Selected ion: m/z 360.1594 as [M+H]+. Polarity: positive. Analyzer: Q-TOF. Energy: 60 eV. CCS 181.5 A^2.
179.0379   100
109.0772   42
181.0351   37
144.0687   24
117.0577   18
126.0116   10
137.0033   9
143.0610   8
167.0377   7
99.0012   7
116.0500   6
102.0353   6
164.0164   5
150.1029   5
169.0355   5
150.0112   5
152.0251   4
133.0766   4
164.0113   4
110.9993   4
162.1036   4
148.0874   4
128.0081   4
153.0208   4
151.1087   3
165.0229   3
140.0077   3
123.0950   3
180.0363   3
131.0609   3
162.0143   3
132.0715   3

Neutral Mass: 359.1513
Formula: C18H22ClN5O
Smiles: Cc1c(C2OCCC2NCc2nc3cc(Cl)ccc3n2C)cnn1C
